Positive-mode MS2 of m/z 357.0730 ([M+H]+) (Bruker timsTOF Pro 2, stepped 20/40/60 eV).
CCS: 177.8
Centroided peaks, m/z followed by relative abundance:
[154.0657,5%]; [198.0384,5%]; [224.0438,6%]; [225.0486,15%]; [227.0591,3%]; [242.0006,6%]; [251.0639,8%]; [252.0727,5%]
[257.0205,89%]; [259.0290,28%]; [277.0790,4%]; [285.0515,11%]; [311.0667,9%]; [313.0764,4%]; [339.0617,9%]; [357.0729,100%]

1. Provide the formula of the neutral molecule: C18H16N2O2S2
2. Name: 5-methyl-3-{[5-(4-methylphenyl)thieno[2,3-d]pyrimidin-4-yl]sulfanyl}oxolan-2-one
3. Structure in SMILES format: Cc1ccc(-c2csc3ncnc(SC4CC(C)OC4=O)c23)cc1
